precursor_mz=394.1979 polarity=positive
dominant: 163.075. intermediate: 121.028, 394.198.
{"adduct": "[M+H]+", "formula": "C20H23N7O2", "fragments": "163.075 C10H11O2+, 121.028 C7H5O2+", "groups": "amide; benzene ring; piperazine", "smiles": "CC(C)Oc1ccc(C(=O)N2CCN(c3ccc(-n4cncn4)nn3)CC2)cc1", "instrument": "Orbitrap ID-X", "collision_energy": "NCE 15"}
